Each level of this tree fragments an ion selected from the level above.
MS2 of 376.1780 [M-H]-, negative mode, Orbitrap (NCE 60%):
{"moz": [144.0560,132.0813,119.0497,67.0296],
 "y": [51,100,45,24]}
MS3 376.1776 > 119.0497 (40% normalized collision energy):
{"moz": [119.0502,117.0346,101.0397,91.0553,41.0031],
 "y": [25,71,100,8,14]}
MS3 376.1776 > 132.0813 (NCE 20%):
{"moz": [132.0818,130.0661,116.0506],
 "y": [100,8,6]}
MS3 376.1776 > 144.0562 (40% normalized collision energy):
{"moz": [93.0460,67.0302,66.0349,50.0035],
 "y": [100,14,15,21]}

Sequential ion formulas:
C21H22N5O2- -(C13H15N5O)-> C8H7O-
C21H22N5O2- -(C12H12N4O2)-> C9H10N-
C21H22N5O2- -(C13H16N2O2)-> C8H6N3-
Formula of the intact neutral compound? C21H23N5O2. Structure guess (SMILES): C1C(C)OC(c2ccccc2)CN1C(=O)NCc1ccc(-n2ccnc2)nc1.
